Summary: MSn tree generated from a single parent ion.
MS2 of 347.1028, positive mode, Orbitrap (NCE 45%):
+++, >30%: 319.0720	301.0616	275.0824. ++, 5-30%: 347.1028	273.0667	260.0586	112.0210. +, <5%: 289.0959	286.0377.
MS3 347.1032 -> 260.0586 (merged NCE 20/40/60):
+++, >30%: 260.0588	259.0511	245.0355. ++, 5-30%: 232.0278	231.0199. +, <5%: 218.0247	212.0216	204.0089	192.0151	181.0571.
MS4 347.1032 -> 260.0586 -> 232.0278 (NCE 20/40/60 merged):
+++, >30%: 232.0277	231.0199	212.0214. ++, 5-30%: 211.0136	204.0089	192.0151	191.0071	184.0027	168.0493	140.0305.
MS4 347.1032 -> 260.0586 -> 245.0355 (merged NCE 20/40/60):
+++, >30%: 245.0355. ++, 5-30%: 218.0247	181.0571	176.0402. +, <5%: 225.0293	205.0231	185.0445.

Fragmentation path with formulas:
C15H18F3N2O2S+ -(C4H7O2)-> C11H11F3N2S+ -(C2H4)-> C9H7F3N2S+
C15H18F3N2O2S+ -(C4H7O2)-> C11H11F3N2S+ -(CH3)-> C10H8F3N2S+
Adduct: [M+H]+
Formula: C15H17F3N2O2S
Smiles: CCOC(=O)c1sc2nc(C(C)(C)C)cc(C(F)(F)F)c2c1N
